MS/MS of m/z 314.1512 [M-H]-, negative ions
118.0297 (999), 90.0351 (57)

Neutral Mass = 315.1583
Candidate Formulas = C17H21N3O3 (+0.6 ppm), C14H22FN3O4 (-3.0 ppm), C12H21F4N3O2 (+4.7 ppm), C9H26ClN7OS (-7.4 ppm), C10H26N3O6P (+8.1 ppm); 34 CHNOPSFCl formulas within 10 ppm
Formula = C17H21N3O3
Fragments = 118.0297 C7H4NO-; 90.0351 C6H4N-
Groups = amide; benzene ring
Smiles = CC(=O)NC(CC1CCC1)C(=O)NCc1noc2ccccc12
Instrument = Bruker timsTOF Pro 2
Collision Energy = 20/40/60 eV combined
Ccs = 177.2
